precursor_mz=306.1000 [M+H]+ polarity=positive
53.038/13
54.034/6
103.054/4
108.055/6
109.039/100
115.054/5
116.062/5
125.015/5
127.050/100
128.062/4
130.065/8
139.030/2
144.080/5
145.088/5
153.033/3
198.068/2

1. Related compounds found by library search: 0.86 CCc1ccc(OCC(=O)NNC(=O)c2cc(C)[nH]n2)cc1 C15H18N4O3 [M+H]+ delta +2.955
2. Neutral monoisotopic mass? 305.0931
3. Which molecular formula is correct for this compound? C15H16ClN3O2
4. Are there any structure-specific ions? 125.015 = chlorobenzyl
5. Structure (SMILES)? Cc1cc(C(=O)N2CCOC(c3ccc(Cl)cc3)C2)n[nH]1
6. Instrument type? Orbitrap ID-X
7. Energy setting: 60% (normalized)
